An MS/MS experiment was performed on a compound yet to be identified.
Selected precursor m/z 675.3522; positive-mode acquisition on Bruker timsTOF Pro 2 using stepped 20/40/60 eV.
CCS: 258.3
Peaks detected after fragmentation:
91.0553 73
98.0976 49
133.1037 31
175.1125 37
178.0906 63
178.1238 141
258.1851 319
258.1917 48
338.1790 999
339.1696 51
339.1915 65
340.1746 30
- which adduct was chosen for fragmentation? [2M+H]+
- Formula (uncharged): C18H27NO3S
- Output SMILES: CCCC(C(=O)NC1CCCC(S(C)(=O)=O)C1)c1ccccc1
- Compound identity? N-(3-methanesulfonylcyclohexyl)-2-phenylpentanamide
